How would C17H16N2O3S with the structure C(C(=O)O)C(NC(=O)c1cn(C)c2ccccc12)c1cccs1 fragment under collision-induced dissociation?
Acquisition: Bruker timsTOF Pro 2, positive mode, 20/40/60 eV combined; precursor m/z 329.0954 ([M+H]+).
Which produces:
77.039;21 "C6H5+", 85.011;87 "C4H5S+", 103.055;39, 113.006;249, 117.058;49 "C8H7N+",
130.065;101 "C9H8N+", 132.081;135 "C9H10N+", 155.017;69 "C7H7O2S+", 158.060;999 "C10H8NO+", 175.087;166 "C10H11N2O+"
